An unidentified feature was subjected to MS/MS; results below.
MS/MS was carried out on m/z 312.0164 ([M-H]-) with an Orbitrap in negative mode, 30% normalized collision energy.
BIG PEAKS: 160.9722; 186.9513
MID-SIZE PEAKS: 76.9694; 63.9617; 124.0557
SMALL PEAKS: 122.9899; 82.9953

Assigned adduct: [M-H]-. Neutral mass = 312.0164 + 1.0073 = 313.0237 Da.
Entry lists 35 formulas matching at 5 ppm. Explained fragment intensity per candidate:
C7H13FN5O2PS2 +1.4 ppm, 100%
C13H12FNO3S2 -1.9 ppm, 100%
C6H15ClF2N3O3PS +2.7 ppm, 97%
Coverage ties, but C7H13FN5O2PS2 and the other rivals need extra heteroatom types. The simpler C13H12FNO3S2 is right (-1.9 ppm; RDBE 8).
Annotated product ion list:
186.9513 C6H3O3S2-, loss of C7H8FN
124.0557 C7H7FN-, loss of C6H4O3S2
82.9953 C4H3S-, loss of C9H8FNO3S
76.9694 CHO2S-, loss of C12H10FNOS
63.9617 O2S-, loss of C13H11FNOS
These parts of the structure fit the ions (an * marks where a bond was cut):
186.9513 *C(=O)CS(=O)(=O)c1cccs1
124.0557 *Nc1cc(F)ccc1C
82.9953 *c1cccs1
76.9694 *CS(*)(=O)=O
Match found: C13H12FNO3S2 / Cc1ccc(F)cc1NC(=O)CS(=O)(=O)c1cccs1
